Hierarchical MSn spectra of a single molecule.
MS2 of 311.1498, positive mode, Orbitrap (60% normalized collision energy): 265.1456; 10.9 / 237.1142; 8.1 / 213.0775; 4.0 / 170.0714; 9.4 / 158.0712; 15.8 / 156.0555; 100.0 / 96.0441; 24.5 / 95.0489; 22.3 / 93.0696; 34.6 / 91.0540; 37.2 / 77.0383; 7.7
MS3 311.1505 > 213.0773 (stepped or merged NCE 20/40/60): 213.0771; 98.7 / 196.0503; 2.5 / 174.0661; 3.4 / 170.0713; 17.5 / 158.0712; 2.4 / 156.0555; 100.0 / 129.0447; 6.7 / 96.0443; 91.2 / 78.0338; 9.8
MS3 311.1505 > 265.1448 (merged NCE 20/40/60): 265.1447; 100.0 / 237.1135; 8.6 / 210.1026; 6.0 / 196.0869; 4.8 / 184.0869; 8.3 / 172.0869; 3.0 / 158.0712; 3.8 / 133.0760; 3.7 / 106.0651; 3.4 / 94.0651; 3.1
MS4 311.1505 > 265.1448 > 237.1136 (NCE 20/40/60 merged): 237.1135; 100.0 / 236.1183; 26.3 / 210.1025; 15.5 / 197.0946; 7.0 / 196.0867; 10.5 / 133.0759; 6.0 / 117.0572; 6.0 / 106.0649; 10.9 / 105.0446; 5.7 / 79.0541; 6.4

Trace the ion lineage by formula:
C17H19N4O2+ -(C6H10O)-> C11H9N4O+
C17H19N4O2+ -(CH2O2)-> C16H17N4+ -(C2H4)-> C14H13N4+
ADDUCT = [M+H]+
FORMULA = C17H18N4O2
SMILES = O=C(c1ccnc(-c2ccccn2)n1)N1CCC2CCC(O)C21
